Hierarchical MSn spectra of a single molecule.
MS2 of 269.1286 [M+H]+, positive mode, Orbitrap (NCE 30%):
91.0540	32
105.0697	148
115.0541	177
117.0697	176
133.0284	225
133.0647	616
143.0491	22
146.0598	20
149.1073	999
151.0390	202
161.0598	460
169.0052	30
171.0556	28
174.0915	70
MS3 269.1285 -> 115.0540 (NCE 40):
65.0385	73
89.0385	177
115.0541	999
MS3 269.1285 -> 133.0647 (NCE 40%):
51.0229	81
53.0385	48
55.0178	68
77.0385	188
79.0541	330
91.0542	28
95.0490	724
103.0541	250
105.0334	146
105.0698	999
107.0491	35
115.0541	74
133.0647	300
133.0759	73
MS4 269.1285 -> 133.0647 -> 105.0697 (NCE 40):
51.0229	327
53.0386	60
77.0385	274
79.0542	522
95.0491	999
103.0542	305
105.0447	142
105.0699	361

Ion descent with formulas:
C16H17N2O2+ -(C7H10N2O2)-> C9H7+
C16H17N2O2+ -(C7H8N2O)-> C9H9O+ -(CO)-> C8H9+
- Candidate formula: C16H16N2O2
- Inferred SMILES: C1CC1Oc1ccccc1C(=O)N(C)c1ccccn1
